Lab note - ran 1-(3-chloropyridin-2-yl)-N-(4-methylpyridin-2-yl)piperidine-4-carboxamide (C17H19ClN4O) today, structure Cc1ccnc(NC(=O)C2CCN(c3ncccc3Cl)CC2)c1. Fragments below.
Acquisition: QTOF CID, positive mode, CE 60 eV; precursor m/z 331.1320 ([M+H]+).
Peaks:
{"peak_list": {"141.022": 100, "109.076": 52, "111.995": 41, "92.050": 27, "167.038": 26, "131.061": 11, "129.021": 8, "169.076": 8, "170.083": 6, "105.045": 6, "153.021": 5, "166.030": 5, "78.034": 5, "179.038": 5}}
CCS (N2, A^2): 172.1
